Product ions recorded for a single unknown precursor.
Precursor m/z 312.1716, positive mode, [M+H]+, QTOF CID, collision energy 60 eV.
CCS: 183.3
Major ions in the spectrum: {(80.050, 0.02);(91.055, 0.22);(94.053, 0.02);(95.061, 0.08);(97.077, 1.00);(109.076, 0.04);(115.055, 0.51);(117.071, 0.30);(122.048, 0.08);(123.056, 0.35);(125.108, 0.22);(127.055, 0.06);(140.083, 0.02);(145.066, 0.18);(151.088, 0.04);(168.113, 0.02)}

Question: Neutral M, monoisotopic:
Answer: 311.1634
Question: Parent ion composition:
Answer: C18H22N3O2+
Question: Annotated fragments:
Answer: 123.056 C6H7N2O+, 115.055 C9H7+, 97.077 C5H9N2+
Question: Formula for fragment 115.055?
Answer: C9H7+
Question: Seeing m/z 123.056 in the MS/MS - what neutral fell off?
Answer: C12H15NO
Question: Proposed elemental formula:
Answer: C18H21N3O2
Question: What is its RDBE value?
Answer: 10
Question: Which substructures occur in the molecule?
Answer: amide, benzene ring, furan, pyrazole
Question: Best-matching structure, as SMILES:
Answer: CCn1nc(C)c(C(=O)NC(C)c2cc3ccccc3o2)c1C
Question: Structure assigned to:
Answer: N-[1-(1-benzofuran-2-yl)ethyl]-1-ethyl-3,5-dimethyl-1H-pyrazole-4-carboxamide
